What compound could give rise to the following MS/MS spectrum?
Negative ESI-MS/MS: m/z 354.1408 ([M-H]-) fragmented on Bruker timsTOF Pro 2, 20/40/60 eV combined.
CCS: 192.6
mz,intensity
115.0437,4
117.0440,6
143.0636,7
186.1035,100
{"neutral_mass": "355.1467", "fragments": "186.1035 C11H12N3-; 143.0636 C6H11N2S-; 117.0440 C7H5N2-", "formula": "C18H21N5OS", "rdbe": "11", "smiles": "Cc1nc(C)c(CNC(=O)N2CCN(c3ccccc3C#N)CC2)s1", "name": "4-(2-cyanophenyl)-N-[(2,4-dimethyl-1,3-thiazol-5-yl)methyl]piperazine-1-carboxamide"}
